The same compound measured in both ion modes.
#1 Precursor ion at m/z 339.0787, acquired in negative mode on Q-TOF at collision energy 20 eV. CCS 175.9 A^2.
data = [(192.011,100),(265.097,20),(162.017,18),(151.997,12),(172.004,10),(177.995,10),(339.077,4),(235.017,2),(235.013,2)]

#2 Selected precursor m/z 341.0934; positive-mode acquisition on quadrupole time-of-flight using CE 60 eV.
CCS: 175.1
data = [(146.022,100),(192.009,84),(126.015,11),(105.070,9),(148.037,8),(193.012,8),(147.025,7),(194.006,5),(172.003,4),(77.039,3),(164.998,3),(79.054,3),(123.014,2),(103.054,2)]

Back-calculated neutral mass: 340.0860 from 339.0787 as [M-H]-; 340.0861 from 341.0934 as [M+H]+.
1. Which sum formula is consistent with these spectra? C16H15F3N2OS
2. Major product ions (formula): from the [M+H]+ precursor, 192.009 C7H5F3NS+, 148.037 C6H5F3N+, 146.022 C6H3F3N+, 126.015 C6H2F2N+, 105.070 C8H9+
3. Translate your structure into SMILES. O=C(CSc1ccc(C(F)(F)F)cn1)NCCc1ccccc1
